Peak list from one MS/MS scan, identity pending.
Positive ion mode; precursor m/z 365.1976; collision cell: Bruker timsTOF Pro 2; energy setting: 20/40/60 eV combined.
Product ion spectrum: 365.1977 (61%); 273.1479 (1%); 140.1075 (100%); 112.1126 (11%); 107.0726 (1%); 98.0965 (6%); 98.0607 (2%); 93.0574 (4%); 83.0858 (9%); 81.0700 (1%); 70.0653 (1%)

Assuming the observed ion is [M+H]+, M is 365.1976 - 1.0073 = 364.1903 Da.
A 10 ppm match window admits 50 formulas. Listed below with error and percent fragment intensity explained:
C21H24N4O2 +1.1 ppm, 100%
C18H25FN4O3 -2.0 ppm, 100%
C11H22F2N10O2 +2.2 ppm, 100%
C13H28N6O4S +2.9 ppm, 100%
C21H24N4O2 or C18H25FN4O3? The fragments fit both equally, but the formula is C21H24N4O2 (+1.1 ppm, RDBE 12).
Observed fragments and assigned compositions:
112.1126 C7H14N+, loss of C14H11N3O2
98.0965 C6H12N+, loss of C15H13N3O2
93.0574 C6H7N+, loss of C15H18N3O2
83.0858 C6H11+, loss of C15H14N4O2
Fragments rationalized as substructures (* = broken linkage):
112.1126 *C1CCN(C)C(C)C1
93.0574 *Cc1cccnc1
On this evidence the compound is 3-[(4-{5-[(2S,4S)-1,2-dimethylpiperidin-4-yl]-1,2,4-oxadiazol-3-yl}phenoxy)methyl]pyridine (C21H24N4O2), SMILES CC1CC(c2nc(-c3ccc(OCc4cccnc4)cc3)no2)CCN1C.
This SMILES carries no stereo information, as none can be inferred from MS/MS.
